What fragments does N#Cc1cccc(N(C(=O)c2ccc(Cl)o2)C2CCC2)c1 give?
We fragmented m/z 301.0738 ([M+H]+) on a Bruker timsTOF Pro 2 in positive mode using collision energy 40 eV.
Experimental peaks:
72.9846:48[C3H2Cl+] 117.0456:75[C7H5N2+] 128.9741:999[C5H2ClO2+] 145.0399:60[C8H5N2O+] 155.0612:33[C10H7N2+] 247.0275:29[C12H8ClN2O2+]
Collision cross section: 171.3
